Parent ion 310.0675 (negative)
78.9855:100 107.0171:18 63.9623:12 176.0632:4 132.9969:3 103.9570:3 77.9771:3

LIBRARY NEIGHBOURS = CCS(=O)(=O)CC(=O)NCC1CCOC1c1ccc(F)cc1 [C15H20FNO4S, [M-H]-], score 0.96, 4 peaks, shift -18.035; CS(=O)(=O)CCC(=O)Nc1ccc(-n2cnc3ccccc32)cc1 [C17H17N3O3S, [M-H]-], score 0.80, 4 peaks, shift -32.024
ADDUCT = [M-H]-
FORMULA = C13H14FN3O3S
FRAGMENTS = 176.0632 C9H7FN3-; 132.9969 C4H5O3S-; 107.0171 C3H7O2S-; 78.9855 CH3O2S-; 63.9623 O2S-
RDBE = 8
SMILES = CCS(=O)(=O)CC(=O)Nc1ccc(-n2cccn2)c(F)c1
INSTRUMENT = Bruker timsTOF Pro 2
COLLISION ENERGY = 40 eV
CCS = 170.8
